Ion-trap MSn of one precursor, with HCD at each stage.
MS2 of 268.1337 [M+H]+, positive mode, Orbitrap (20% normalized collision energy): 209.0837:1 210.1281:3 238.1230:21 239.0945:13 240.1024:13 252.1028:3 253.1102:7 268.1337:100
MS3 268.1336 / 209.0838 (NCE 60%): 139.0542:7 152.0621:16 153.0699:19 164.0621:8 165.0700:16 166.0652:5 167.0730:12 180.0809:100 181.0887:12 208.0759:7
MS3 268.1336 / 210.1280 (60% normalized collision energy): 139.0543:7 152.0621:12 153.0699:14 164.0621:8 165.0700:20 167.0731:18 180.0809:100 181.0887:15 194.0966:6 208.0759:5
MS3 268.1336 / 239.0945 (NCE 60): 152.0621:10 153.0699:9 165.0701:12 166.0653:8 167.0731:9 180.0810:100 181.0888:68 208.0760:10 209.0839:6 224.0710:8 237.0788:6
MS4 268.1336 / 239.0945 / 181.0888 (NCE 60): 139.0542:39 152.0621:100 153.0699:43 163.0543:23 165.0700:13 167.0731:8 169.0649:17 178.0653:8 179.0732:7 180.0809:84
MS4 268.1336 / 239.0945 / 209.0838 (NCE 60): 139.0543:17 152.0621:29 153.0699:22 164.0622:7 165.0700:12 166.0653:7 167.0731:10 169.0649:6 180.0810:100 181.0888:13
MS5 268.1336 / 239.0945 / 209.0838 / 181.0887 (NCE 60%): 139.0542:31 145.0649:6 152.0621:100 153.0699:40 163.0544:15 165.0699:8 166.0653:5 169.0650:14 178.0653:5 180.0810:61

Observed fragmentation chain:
C17H18NO2+, minus C3H7O gives C14H11NO+
C17H18NO2+, minus C2H2O2 gives C15H16N+
C17H18NO2+, minus C2H5 gives C15H13NO2+, minus C2H2O2 gives C13H11N+
C17H18NO2+, minus C2H5 gives C15H13NO2+, minus CH2O gives C14H11NO+, minus CO gives C13H11N+
{"formula": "C17H17NO2", "smiles": "CCc1cccc2c1N(C)Cc1cc3c(cc1-2)OCO3", "name": "HLY78"}
